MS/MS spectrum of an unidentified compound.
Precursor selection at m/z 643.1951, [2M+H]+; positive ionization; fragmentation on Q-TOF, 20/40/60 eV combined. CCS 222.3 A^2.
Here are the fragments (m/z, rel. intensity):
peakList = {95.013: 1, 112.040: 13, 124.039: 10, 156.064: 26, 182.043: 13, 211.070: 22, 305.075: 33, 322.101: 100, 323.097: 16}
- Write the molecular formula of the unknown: C12H14F3N3O4
- Deduced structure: COC1(C(F)(F)F)CN(C(=O)NCc2ccc(C(N)=O)o2)C1
- Compound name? N-[(5-carbamoylfuran-2-yl)methyl]-3-methoxy-3-(trifluoromethyl)azetidine-1-carboxamide
